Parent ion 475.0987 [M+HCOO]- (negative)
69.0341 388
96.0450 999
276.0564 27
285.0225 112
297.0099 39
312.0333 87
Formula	C21H17ClF2N4O2
Fragments	96.0450 C5H6NO-, 69.0341 C4H5O-
Rdbe	14
Smiles	C=CC(=O)N1CCN(c2ncnc3c(F)c(-c4c(O)cccc4F)c(Cl)cc23)CC1
Instrument	Orbitrap ID-X
Collision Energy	NCE 60
